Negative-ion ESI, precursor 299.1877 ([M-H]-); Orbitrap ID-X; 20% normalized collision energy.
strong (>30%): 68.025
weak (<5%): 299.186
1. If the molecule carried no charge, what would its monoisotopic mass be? 300.1950
2. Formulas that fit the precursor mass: C17H24N4O (-0.1 ppm), C14H25FN4O2 (-3.9 ppm), C12H24F4N4 (+4.2 ppm), C16H28O5 (+4.3 ppm); 6 CHNOPSFCl formulas within 5 ppm
3. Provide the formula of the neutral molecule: C17H24N4O
4. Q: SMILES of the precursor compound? CCCc1ccc(C(=O)NC(Cn2ccnn2)C(C)C)cc1
